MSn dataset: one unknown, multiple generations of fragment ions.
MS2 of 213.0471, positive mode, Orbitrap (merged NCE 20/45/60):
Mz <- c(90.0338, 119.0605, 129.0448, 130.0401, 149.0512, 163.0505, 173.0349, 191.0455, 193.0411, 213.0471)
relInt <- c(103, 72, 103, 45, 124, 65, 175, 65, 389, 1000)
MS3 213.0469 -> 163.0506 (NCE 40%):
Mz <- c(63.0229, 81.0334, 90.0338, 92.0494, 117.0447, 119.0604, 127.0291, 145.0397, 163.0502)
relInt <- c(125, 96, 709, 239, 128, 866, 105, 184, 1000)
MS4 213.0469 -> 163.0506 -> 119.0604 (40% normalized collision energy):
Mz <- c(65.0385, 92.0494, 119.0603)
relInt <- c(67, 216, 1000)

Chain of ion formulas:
C9H7F2N2O2+ -(CF2)-> C8H7N2O2+ -(CO2)-> C7H7N2+
What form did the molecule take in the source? [M+H]+
So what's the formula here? C9H6F2N2O2
Report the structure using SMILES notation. O=C(O)c1ccc2nc(C(F)F)[nH]c2c1
